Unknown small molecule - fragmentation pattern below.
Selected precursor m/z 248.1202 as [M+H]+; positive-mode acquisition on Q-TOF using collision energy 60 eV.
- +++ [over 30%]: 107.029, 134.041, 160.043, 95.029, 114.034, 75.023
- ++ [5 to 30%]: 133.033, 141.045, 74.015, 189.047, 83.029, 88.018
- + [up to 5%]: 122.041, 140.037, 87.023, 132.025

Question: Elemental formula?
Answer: C13H14FN3O
Question: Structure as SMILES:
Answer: CC(C)NC(=O)c1ccn(-c2ccccc2F)n1
